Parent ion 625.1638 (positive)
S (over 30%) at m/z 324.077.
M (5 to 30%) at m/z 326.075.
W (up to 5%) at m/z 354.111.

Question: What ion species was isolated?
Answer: [2M+Na]+
Question: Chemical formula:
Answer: C14H17ClFNO3
Question: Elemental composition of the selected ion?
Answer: C28H34Cl2F2N2NaO6+
Question: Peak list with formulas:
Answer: 324.077 C14H17ClFNNaO3+
Question: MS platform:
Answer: Bruker timsTOF Pro 2
Question: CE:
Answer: stepped 20/40/60 eV
Question: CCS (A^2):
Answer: 230.3
